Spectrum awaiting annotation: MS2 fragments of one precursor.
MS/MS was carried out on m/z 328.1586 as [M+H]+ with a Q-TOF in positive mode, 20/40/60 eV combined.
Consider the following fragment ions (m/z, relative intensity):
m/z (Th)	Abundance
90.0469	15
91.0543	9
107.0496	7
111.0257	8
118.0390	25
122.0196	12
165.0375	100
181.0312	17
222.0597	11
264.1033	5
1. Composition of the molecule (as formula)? C16H25NO4S
2. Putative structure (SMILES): COc1ccccc1CCN(C)S(=O)(=O)CC1CCOCC1
